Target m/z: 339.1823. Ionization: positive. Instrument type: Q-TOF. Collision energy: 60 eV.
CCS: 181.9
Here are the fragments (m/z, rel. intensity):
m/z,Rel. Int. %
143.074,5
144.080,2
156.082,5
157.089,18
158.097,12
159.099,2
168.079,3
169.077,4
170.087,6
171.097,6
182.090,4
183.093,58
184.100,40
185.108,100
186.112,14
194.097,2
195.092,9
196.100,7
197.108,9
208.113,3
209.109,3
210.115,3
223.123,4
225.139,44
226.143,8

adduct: [M+H]+
precursor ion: C19H23N4O2+
formula: C19H22N4O2
smiles: Cc1nc2ccccc2c(N2CC(O)C(Oc3cnn(C)c3)C2)c1C
